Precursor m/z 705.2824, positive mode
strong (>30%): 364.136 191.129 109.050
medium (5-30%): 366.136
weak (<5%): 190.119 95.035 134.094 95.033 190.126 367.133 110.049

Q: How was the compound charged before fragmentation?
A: [2M+Na]+
Q: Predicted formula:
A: C17H24FNO3S
Q: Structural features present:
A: amide; sulfone; benzene ring; aryl fluoride
Q: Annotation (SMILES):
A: CC(C(=O)NCC1CCCCC1)S(=O)(=O)Cc1ccc(F)cc1
Q: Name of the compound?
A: N-(cyclohexylmethyl)-2-[(4-fluorophenyl)methanesulfonyl]propanamide
Q: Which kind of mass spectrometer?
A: Bruker timsTOF Pro 2
Q: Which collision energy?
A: 60 eV
Q: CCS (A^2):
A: 268.0
